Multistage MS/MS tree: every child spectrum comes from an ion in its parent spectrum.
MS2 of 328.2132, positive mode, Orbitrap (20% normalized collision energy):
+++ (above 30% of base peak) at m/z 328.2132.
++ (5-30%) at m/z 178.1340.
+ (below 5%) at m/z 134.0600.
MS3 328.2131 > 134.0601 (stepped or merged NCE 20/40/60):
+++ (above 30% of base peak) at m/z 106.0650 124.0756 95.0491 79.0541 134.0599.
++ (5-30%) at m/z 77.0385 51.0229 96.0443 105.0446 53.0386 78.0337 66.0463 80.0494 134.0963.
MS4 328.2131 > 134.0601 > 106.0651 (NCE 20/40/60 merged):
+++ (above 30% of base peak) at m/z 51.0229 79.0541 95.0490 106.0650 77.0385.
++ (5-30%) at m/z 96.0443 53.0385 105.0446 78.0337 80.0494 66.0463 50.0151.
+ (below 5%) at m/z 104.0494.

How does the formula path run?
C18H26N5O+ -(C10H18N4)-> C8H8NO+ -(CO)-> C7H8N+
Determine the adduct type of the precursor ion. [M+H]+
Which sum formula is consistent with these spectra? C18H25N5O
Predicted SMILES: CCc1cncc(C(=O)NC2CCCN(c3cc(C)nn3C)C2)c1
